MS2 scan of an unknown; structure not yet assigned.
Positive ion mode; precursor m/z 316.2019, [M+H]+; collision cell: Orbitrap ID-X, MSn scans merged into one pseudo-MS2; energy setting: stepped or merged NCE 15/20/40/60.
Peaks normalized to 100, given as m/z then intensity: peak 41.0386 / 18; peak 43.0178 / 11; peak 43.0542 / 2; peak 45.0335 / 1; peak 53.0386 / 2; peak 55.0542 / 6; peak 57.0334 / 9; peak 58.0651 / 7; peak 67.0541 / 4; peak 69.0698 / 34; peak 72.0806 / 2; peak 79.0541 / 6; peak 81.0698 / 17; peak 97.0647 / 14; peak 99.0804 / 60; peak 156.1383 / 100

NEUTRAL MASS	315.1947
FORMULA	C18H25N3O2
SMILES	Cc1cccc(-c2nnc(C(C)N(C)CC3CCOCC3)o2)c1
